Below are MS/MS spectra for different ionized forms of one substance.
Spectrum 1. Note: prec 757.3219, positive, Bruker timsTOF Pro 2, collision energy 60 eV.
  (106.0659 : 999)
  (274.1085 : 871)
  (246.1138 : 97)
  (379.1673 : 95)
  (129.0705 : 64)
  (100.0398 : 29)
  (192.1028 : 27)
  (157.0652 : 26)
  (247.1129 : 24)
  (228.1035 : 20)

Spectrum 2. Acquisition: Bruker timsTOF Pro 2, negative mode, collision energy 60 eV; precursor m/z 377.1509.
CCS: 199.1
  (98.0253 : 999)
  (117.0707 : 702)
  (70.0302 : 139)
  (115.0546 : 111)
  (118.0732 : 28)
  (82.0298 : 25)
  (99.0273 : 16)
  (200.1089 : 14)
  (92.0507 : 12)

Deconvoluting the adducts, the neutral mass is 378.1573 from 757.3219 as [2M+H]+, 378.1582 from 377.1509 as [M-H]-.
Q: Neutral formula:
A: C22H22N2O4
Q: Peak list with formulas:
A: from the [M-H]- precursor, 117.0707 C9H9-; 115.0546 C9H7-; 98.0253 C4H4NO2-; 70.0302 C3H4NO-
Q: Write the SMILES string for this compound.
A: N1(c2ccccc2)CC(C(=O)N2CC(C(=O)O)C(c3ccccc3)C2)CC1=O
